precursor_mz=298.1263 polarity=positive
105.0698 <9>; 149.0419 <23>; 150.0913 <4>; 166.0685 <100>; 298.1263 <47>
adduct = [M+H-H2O]+
neutral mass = 315.1293
candidate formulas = C9H23FN5O2PS (+0.6 ppm), C18H21NO2S (+0.9 ppm), C15H22FNO3S (-2.7 ppm), C10H25N3O4S2 (+3.0 ppm), C8H22FN7OS2 (-4.9 ppm); 18 CHNOPSFCl formulas within 5 ppm
formula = C18H21NO2S
fragments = 166.0685 C9H12NS+, 149.0419 C9H9S+, 105.0698 C8H9+
smiles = Cc1cccc(CC(=O)NCC2(O)CCCc3sccc32)c1
instrument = Orbitrap ID-X
collision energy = 20% (normalized)
